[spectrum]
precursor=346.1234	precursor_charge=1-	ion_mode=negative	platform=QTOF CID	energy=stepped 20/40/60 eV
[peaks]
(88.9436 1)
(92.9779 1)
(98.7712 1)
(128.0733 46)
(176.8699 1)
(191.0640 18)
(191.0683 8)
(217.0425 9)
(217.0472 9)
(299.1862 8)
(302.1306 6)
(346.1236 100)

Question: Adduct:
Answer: [M-H]-
Question: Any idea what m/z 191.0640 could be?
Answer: C10H11N2S-
Question: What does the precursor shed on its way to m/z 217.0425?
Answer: C6H11NO2
Question: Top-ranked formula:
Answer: C17H21N3O3S
Question: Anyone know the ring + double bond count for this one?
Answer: 9
Question: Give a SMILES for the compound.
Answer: Cc1nc(SCC(=O)N2CCC(C(=O)O)CC2)c(C#N)c(C)c1C
